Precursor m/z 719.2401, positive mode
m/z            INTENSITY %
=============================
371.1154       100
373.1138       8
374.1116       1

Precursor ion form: [2M+Na]+
Monoisotopic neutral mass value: 348.1256
Predicted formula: C16H20N4O3S
Instrument: Bruker timsTOF Pro 2
Collision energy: 20 eV
CCS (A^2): 246.3
